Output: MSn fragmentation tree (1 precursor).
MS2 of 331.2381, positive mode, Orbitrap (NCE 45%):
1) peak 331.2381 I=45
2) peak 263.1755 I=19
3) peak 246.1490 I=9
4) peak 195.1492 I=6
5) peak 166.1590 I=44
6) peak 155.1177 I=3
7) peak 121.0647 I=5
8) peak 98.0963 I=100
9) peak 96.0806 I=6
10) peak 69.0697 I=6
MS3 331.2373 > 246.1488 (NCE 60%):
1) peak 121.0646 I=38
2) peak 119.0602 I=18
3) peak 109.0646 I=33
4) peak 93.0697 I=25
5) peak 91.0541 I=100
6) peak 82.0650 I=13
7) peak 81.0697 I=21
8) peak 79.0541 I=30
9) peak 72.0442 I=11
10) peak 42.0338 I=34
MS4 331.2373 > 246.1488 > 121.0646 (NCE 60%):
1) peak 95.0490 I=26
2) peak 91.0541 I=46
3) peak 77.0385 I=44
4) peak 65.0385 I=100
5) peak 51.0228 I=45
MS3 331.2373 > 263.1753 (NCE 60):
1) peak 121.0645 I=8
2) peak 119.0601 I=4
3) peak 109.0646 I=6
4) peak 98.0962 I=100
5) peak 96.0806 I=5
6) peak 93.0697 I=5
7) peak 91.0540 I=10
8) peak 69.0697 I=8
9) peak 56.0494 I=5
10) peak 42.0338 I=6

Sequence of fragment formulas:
C20H31N2O2+ -(C5H11N)-> C15H20NO2+ -(C7H11NO)-> C8H9O+
C20H31N2O2+ -(C5H8)-> C15H23N2O2+
State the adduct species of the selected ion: [M+H]+
Which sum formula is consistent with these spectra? C20H30N2O2
Can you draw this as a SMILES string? Cc1cccc(OCC(=O)NCC2CCN(C3CCCC3)CC2)c1
